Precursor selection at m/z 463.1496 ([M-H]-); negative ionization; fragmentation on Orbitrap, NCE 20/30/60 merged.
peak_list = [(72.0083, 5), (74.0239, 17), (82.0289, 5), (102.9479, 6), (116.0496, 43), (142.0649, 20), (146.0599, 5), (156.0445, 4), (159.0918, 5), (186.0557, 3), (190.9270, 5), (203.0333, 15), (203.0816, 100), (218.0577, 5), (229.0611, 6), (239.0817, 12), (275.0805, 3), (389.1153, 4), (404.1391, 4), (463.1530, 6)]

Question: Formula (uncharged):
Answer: C25H24N2O7
Question: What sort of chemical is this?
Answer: Organic acids and derivatives > Carboxylic acids and derivatives
Question: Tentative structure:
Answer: COc1cc2oc(=O)c(CC(=O)NC(Cc3c[nH]c4ccccc34)C(=O)O)c(C)c2cc1OC
